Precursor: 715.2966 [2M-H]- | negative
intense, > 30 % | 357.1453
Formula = C19H22N2O5
Instrument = Bruker timsTOF Pro 2
Collision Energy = 20 eV
Ccs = 263.5
